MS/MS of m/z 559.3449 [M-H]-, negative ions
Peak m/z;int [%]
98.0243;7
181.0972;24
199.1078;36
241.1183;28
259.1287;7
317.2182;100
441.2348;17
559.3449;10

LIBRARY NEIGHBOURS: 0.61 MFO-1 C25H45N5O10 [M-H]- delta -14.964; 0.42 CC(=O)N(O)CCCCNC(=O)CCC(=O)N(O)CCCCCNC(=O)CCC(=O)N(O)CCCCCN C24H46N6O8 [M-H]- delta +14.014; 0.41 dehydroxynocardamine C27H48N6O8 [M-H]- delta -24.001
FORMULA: C25H48N6O8
PRECURSOR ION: C25H47N6O8-
FRAGMENTS: 441.2348 C20H33N4O7-, 317.2182 C14H29N4O4-, 241.1183 C11H17N2O4-
RDBE: 5
CLASS: Carboxylic acid derivatives
NP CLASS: Fatty acids > Fatty amides
GROUPS: amide, primary amine
SMILES: C(CC(=O)N(O)CCCCCN)C(=O)NCCCCCN(O)C(=O)CCC(=O)NCCCCCN(O)C(C)=O
NAME: deferoxamine
MAIN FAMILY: Streptomycetaceae
INSTRUMENT: Orbitrap ID-X
COLLISION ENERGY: NCE 20%
